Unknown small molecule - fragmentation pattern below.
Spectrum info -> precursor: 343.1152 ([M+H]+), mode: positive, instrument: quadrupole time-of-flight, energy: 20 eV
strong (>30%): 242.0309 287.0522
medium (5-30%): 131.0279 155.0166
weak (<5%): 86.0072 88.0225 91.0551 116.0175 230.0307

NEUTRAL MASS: 342.1072
FRAGMENTS: 287.0522 C11H15N2O3S2+; 242.0309 C10H12NO2S2+; 155.0166 C7H7O2S+; 131.0279 C4H7N2OS+
FORMULA: C15H22N2O3S2
RDBE: 6
GROUPS: amide; sulfonamide; thioether; benzene ring
SMILES: C1SCC(C(=O)NC(C)(C)C)N1S(=O)(=O)c1cccc(C)c1
NAME: N-tert-butyl-3-(3-methylbenzenesulfonyl)-1,3-thiazolidine-4-carboxamide
